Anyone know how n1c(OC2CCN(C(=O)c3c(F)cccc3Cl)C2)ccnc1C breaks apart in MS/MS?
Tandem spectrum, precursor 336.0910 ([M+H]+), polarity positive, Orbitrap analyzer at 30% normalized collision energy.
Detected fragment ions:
[70.029,3] C3H4NO+ / [111.055,100] C5H7N2O+ / [156.985,90] C7H3ClFO+ / [226.043,18] C11H10ClFNO+
